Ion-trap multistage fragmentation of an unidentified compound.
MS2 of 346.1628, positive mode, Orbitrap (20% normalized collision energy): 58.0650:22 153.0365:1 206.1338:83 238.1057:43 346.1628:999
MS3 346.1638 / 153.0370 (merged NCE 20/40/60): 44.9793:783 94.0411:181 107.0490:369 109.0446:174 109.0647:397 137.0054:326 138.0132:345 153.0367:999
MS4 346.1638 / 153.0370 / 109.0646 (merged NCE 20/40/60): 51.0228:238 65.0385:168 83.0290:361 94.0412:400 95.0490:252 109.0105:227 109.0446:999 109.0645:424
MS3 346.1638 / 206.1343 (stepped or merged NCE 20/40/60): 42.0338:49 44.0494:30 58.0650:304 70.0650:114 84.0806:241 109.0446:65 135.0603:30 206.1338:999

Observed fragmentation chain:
C20H25FNOS+, minus C12H16FN gives C8H9OS+, minus CS gives C7H9O+
C20H25FNOS+, minus C7H8OS gives C13H17FN+
Q: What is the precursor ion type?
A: [M+H]+
Q: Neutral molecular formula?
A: C20H24FNOS
Q: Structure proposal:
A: COc1ccc(SCC2CN(C)CCC2c2ccc(F)cc2)cc1
